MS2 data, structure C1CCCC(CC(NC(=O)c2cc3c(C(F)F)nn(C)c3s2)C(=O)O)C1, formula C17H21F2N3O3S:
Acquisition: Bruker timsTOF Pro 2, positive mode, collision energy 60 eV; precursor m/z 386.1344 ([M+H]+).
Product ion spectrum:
<pre>
215.0093	100% = C8H5F2N2OS+
145.9877	26%
66.0342	23% = C4H4N+
187.0142	19%
110.0065	17%
217.0057	6%
143.0423	4%
136.0097	4%
</pre>
CCS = 191.0
